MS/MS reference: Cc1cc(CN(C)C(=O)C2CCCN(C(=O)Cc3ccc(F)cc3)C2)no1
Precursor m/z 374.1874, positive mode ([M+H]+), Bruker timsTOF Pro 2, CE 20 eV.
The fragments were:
# m/z Abund
84.0811 33
112.0760 167
127.0872 180
220.1138 117
238.1555 219
248.1088 715
374.1880 999
